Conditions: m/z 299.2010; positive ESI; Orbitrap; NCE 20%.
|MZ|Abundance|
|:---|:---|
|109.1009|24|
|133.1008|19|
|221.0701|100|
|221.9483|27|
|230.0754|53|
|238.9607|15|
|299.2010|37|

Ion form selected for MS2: [M+H-2H2O]+. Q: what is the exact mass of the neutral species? 334.2144. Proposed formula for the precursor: C20H27O2+. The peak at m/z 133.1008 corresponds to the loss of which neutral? C10H14O2. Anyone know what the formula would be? C20H30O4. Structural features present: lactone; alcohol. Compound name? Deoxyandrographolide. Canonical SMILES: CC1=C(CCC2=CCOC2=O)C2(C)CCC(O)C(C)(CO)C2CC1. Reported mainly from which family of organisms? Acanthaceae.
